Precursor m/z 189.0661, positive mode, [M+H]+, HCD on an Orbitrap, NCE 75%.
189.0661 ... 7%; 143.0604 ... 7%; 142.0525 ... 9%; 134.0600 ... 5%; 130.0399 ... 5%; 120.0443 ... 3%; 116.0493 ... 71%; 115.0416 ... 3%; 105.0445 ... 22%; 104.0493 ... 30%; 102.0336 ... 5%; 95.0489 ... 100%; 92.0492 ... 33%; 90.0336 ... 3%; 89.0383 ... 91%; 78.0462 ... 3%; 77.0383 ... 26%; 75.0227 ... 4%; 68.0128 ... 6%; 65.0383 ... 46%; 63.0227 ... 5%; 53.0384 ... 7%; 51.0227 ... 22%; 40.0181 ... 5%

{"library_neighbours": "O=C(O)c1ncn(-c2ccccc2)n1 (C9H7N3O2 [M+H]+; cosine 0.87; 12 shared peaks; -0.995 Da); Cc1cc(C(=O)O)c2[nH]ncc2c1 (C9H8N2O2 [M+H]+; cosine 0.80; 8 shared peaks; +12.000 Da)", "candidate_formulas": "C10H8N2O2 (+1.3 ppm), C5H11F3N2S (-3.6 ppm), C7H12ClF3 (+4.6 ppm), C7H9FN2O3 (-4.8 ppm)", "formula": "C10H8N2O2", "smiles": "O=C(O)c1cn(-c2ccccc2)cn1", "name": "1-Phenyl-1H-imidazole-4-carboxylic acid"}
